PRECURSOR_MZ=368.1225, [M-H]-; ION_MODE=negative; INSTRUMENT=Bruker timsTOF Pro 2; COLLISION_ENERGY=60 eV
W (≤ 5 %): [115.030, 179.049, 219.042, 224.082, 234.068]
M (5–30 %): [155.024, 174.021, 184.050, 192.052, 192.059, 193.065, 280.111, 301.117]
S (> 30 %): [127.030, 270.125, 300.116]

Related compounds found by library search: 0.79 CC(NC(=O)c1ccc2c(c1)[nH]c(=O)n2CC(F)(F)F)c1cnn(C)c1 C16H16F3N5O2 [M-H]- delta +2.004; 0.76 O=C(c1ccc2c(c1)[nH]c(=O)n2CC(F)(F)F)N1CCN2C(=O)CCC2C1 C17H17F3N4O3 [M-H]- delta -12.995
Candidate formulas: C17H18F3N3O3 (-0.7 ppm), C10H15F4N9O2 (+3.5 ppm), C20H20FN3OS (-3.6 ppm), C23H16FN3O (+5.5 ppm), C25H17F2N (-8.5 ppm); 96 CHNOPSFCl formulas within 10 ppm
Proposed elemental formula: C17H18F3N3O3
Fragment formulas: 300.116 C16H15FN3O2-, 270.125 C15H16N3O2-, 127.030 C8H3N2-
RDBE: 9
SMILES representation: O=C(c1ccc2c(c1)[nH]c(=O)n2CC(F)(F)F)N1C2CCC1CC(O)C2
